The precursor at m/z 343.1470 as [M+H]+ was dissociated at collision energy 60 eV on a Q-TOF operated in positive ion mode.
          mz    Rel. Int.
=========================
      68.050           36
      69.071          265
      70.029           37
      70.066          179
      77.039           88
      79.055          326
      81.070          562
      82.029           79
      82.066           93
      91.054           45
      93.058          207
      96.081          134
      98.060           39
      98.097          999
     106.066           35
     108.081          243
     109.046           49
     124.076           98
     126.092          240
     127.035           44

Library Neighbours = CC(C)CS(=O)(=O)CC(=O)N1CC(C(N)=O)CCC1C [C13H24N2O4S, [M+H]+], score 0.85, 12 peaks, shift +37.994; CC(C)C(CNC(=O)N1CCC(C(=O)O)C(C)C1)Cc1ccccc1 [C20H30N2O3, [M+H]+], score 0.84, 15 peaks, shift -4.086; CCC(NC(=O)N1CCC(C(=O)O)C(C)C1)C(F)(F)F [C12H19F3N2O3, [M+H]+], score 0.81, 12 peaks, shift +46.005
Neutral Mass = 342.1391
Formula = C16H20F2N2O4
Fragments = 126.092 C7H12NO+; 108.081 C7H10N+; 98.097 C6H12N+; 93.058 C6H7N+; 81.070 C6H9+; 79.055 C6H7+; 70.066 C4H8N+; 69.071 C5H9+
Name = 1-{[2-(2,4-difluorophenoxy)ethyl]carbamoyl}-3-methylpiperidine-4-carboxylic acid
Smiles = CC1CN(C(=O)NCCOc2ccc(F)cc2F)CCC1C(=O)O
